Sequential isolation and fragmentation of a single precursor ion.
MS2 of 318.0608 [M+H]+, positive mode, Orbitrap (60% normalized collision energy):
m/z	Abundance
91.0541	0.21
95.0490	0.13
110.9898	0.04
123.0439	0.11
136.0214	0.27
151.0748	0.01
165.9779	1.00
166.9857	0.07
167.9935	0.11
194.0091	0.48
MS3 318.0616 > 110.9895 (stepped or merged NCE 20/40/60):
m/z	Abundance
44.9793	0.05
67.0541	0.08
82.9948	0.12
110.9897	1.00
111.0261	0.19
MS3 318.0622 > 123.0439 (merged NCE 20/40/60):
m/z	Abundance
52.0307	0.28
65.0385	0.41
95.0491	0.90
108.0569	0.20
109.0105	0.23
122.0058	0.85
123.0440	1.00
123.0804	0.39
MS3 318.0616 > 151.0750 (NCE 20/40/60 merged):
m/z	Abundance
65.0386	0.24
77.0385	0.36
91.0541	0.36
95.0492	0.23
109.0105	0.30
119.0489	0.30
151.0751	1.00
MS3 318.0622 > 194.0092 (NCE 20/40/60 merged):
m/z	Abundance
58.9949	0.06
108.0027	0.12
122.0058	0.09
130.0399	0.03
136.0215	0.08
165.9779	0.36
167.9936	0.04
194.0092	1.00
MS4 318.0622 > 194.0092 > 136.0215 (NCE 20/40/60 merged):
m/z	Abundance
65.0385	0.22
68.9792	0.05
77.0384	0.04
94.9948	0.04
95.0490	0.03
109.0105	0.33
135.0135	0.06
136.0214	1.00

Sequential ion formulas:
C16H16NO2S2+ -(C9H9NS2)-> C7H7O2+
C16H16NO2S2+ -(C7H5NS2)-> C9H11O2+
C16H16NO2S2+ -(C7H8O2)-> C9H8NS2+ -(C2H2S)-> C7H6NS+
{"formula": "C16H15NO2S2", "smiles": "COc1ccc(OCCSc2nc3ccccc3s2)cc1", "name": "2-{[2-(4-methoxyphenoxy)ethyl]sulfanyl}-1,3-benzothiazole"}
